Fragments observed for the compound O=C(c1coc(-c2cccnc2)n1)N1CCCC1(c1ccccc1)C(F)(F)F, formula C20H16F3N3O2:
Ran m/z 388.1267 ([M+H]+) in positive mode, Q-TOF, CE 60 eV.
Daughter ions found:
strong (>30%): 79.043 117.045 133.041 146.048 173.035 [C9H5N2O2+]
medium (5-30%): 78.035 90.034 105.045 128.063 135.056 145.040 [C8H5N2O+] 146.097 159.061 160.051 164.044 202.062 [C10H8N3O2+]
CCS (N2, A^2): 185.6
